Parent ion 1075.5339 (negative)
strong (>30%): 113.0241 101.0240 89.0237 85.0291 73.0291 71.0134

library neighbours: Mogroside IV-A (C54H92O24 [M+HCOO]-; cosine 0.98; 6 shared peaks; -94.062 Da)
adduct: [M+HCOO]-
formula: C51H82O21
fragments: 113.0241 C5H5O3-; 101.0240 C4H5O3-; 89.0237 C3H5O3-; 85.0291 C4H5O2-; 73.0291 C3H5O2-; 71.0134 C3H3O2-
class: Lipids and lipid-like molecules > Steroids and steroid derivatives > Steroidal glycosides
np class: Terpenoids; Steroids; Furostane steroids
groups: alcohol, glycoside, steroid-type tetracycle
smiles: C1(C)OC(OC2C(OC3CCC4(C)C(=CCC5C4CCC4(C)C5CC5OC(CCC(C)COC6OC(CO)C(O)C(O)C6O)=C(C)C54)C3)OC(CO)C(OC3OC(C)C(O)C(O)C3O)C2O)C(O)C(O)C1O
name: Pseudoprotodioscin
reported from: Smilax china, Dioscorea panthaica, among others
instrument: Orbitrap ID-X
collision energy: 60% (normalized)
